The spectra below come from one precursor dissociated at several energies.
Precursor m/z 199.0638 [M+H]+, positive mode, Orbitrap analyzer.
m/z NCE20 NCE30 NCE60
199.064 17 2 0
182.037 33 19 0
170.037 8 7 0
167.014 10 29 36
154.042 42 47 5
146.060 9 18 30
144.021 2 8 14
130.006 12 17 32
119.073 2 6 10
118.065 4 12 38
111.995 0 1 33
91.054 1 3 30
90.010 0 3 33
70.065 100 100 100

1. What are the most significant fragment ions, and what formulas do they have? 182.037 C9H9ClNO+, 167.014 C8H6ClNO+, 154.042 C8H9ClN+, 146.060 C9H8NO+, 144.021 C6H7ClNO+, 130.006 C5H5ClNO+, 119.073 C8H9N+, 118.065 C8H8N+
2. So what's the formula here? C9H11ClN2O
3. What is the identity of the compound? Tebanicline
4. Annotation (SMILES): Clc1ccc(OCC2CCN2)cn1
